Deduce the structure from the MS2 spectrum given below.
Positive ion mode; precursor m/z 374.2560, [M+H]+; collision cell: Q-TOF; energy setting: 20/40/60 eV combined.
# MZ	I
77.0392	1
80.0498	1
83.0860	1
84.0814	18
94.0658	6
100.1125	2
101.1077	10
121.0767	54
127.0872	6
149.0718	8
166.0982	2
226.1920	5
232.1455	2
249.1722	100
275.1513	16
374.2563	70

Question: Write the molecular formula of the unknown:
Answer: C20H31N5O2
Question: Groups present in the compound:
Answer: amide, urea, piperidine, pyrazole
Question: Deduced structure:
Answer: O=C(NC1CCCCC1)NC1CCN(C(=O)C2CCc3cn[nH]c3C2)CC1
